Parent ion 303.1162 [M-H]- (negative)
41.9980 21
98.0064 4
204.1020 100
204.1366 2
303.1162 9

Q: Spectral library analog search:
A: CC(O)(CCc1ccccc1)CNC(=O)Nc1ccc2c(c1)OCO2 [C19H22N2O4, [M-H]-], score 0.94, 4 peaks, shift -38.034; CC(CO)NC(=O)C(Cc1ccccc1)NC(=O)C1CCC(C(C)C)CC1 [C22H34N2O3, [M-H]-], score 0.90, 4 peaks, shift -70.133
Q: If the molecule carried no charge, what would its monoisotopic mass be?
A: 304.1245
Q: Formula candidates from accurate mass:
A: C15H22ClFO3 (-2.2 ppm), C7H19F2N6O3P (+3.4 ppm), C16H20N2O2S (-3.5 ppm), C14H14F2N6 (-4.4 ppm); 21 CHNOPSFCl formulas within 5 ppm
Q: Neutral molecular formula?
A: C16H20N2O2S
Q: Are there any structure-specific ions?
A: 41.9980 = cyanate
Q: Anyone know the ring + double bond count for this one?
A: 8
Q: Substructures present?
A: alcohol, urea, benzene ring, thiophene
Q: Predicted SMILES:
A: CC(O)(CCc1ccccc1)CNC(=O)Nc1cccs1
Q: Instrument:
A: Orbitrap ID-X
Q: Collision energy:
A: 15% (normalized)
